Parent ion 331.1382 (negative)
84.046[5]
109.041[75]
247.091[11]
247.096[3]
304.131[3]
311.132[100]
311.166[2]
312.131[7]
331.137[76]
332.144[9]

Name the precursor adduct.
[M-H]-
Possible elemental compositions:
C16H25FO4S (-0.8 ppm), C12H16N10O2 (-0.9 ppm), C14H19F3N4O2 (-1.6 ppm), C12H18F6N4 (+5.8 ppm); 52 CHNOPSFCl formulas within 10 ppm
Molecular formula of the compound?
C14H19F3N4O2
Which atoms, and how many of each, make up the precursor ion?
C14H18F3N4O2-
Structure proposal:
O=C(NCc1nnc(C2CC2)o1)C1CCCN(CC(F)(F)F)C1
MS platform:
Bruker timsTOF Pro 2
Collision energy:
20 eV
Collision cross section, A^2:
177.5
